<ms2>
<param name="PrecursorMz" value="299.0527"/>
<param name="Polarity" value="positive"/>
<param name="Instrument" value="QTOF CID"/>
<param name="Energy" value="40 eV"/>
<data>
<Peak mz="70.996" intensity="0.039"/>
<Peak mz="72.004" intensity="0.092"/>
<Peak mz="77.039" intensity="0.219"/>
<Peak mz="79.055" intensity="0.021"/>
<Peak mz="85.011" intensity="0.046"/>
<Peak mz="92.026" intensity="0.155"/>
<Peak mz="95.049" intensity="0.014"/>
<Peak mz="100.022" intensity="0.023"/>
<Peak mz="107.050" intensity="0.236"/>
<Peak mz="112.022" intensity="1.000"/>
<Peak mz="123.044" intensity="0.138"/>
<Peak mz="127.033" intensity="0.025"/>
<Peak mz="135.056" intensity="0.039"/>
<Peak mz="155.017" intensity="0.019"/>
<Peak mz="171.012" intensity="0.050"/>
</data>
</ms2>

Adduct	[M+H]+
Formula	C12H14N2O3S2
Smiles	COc1ccc(S(=O)(=O)NCc2nc(C)cs2)cc1
